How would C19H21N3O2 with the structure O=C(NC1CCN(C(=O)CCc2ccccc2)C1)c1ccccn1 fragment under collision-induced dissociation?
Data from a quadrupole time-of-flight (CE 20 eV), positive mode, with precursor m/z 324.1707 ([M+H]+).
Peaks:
[70.065,3]
[105.071,3]
[175.087,8]
[192.114,100]
[202.122,3]
[324.171,63]
